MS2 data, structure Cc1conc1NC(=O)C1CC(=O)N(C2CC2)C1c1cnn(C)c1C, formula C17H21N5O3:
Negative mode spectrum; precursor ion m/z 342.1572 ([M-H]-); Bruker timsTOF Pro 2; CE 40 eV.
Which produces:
m/z 82.0301  8 <C4H4NO->; 95.0249  3 <C4H3N2O->; 96.0332  36; 97.0415  75 <C4H5N2O->; 110.0618  3 <C6H8NO->; 122.0113  10; 138.0557  14 <C7H8NO2->; 146.0479  3; 161.0710  3 <C9H9N2O->; 164.0213  3; 178.0383  5; 201.0921  3; 216.1132  3 <C12H14N3O->; 229.0863  6; 244.1093  6 <C13H14N3O2->; 258.1010  4 <C12H12N5O2->; 286.1320  100 <C14H16N5O2->
Collision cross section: 184.4
